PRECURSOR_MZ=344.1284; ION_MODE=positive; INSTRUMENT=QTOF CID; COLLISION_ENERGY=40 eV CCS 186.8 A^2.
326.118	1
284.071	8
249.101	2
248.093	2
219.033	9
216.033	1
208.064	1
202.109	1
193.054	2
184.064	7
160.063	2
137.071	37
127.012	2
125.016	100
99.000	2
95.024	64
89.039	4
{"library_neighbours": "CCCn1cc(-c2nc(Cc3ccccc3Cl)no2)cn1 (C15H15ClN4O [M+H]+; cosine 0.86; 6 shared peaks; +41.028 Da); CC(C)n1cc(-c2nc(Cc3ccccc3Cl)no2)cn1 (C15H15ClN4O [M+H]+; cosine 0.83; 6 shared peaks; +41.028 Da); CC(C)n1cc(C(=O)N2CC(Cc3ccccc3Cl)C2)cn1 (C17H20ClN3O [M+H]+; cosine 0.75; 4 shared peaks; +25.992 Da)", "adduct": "[M+H]+", "candidate_formulas": "C17H18ClN5O (+3.3 ppm), C11H20ClF2N5O3 (-3.4 ppm), C12H15F6N5 (-5.9 ppm); 68 CHNOPSFCl formulas within 10 ppm", "formula": "C17H18ClN5O", "smiles": "CC(C)n1ccc(C(=O)Nc2ccnn2Cc2cccc(Cl)c2)n1"}
